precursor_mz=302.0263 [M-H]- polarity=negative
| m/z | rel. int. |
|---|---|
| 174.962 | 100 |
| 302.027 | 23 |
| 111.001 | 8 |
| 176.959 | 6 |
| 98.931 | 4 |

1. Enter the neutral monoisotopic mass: 303.0332
2. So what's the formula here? C12H14ClNO4S
3. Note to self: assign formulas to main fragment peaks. 174.962 C6H4ClO2S-, 111.001 C6H4Cl-
4. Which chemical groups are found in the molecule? carboxylic acid; sulfonamide; benzene ring; piperidine; aryl chloride
5. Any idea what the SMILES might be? O=C(O)C1CCCCN1S(=O)(=O)c1ccccc1Cl
6. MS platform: Bruker timsTOF Pro 2
7. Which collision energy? 20 eV
8. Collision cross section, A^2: 163.0
